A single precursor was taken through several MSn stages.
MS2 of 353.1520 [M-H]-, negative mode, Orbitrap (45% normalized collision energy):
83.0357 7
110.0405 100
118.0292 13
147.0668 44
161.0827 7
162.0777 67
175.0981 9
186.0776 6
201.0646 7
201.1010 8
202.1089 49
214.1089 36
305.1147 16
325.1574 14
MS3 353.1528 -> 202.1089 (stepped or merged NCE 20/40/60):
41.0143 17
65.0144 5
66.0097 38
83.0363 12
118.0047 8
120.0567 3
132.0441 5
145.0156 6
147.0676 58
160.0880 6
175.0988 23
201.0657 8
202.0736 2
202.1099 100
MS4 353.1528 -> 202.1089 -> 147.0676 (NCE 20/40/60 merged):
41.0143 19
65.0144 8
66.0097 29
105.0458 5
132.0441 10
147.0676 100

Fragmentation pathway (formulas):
C18H18FN6O- -(C8H6FNO)-> C10H12N5- -(C3H5N)-> C7H7N4-
{"formula": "C18H19FN6O", "smiles": "CCc1cc(NC2CCCN(c3ccccc3F)C2=O)n2ncnc2n1"}
